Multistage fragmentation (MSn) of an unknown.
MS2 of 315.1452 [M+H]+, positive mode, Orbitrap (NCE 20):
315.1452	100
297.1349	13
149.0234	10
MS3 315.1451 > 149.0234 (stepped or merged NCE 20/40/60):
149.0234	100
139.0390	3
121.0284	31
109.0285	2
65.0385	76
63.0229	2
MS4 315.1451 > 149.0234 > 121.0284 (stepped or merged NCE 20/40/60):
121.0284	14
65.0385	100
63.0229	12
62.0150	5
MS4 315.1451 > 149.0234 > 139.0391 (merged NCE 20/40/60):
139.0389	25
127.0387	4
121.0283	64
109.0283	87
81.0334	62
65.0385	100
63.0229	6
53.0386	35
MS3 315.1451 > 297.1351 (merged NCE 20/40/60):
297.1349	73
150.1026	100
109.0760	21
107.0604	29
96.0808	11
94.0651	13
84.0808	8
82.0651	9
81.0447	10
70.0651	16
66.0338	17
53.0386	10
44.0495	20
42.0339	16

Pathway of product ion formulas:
C16H19N4O3+ -(C8H14N4)-> C8H5O3+ -(CO)-> C7H5O2+
C16H19N4O3+ -(H2O)-> C16H17N4O2+
FORMULA: C16H18N4O3
SMILES: Cc1cc(N(C)C)nc(CNC(=O)c2ccc3c(c2)OCO3)n1
